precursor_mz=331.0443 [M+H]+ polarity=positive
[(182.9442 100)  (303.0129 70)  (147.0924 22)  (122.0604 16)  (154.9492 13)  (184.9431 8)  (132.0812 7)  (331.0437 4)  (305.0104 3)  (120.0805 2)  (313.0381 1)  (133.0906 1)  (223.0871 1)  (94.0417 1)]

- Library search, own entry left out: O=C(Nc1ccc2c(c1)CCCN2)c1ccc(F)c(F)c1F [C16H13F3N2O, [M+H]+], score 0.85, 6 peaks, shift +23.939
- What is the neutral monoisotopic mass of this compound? 330.0368
- Elemental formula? C16H15BrN2O
- Top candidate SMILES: O=C(Nc1ccc2c(c1)CCCN2)c1ccccc1Br
- Instrument: Bruker timsTOF Pro 2
- Collision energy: 40 eV
- CCS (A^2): 168.1
